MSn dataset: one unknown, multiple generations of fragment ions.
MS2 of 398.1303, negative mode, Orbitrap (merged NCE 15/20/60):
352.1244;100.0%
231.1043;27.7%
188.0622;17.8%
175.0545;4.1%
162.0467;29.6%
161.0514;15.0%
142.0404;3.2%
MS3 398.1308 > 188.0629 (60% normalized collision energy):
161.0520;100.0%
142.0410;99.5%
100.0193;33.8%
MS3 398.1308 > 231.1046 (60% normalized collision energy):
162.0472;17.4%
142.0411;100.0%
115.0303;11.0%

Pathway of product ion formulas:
C16H21FN5O4S- -(C6H14N2O4S)-> C10H7FN3-
C16H21FN5O4S- -(C4H9NO4S)-> C12H12FN4-
adduct: [M+HCOO]-
formula: C15H20FN5O2S
smiles: CC(C)NS(=O)(=O)N1CCN(c2ncnc3c(F)cccc23)CC1
